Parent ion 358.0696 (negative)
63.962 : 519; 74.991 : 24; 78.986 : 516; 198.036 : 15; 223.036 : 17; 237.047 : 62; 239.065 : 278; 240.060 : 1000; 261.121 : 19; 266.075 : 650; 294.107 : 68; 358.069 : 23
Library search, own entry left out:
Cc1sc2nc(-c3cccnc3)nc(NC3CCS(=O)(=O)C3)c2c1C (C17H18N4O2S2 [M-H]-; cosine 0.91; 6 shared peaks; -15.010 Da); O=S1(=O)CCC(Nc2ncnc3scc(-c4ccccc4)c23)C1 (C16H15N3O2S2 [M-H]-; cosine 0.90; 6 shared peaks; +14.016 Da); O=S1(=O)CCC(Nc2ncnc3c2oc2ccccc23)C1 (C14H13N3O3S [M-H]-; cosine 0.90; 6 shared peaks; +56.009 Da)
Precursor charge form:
[M-H]-
Which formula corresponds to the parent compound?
C17H17N3O2S2
MS2 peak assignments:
294.107 C17H16N3S-, 266.075 C15H12N3S-, 240.060 C13H10N3S-, 239.065 C14H11N2S-, 78.986 CH3O2S-, 63.962 O2S-
SMILES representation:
Cc1ccc(-c2csc3ncnc(NC4CCS(=O)(=O)C4)c23)cc1
Putative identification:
3-{[5-(4-methylphenyl)thieno[2,3-d]pyrimidin-4-yl]amino}-1lambda6-thiolane-1,1-dione
Which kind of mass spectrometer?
Bruker timsTOF Pro 2
Collision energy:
40 eV
CCS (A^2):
180.5
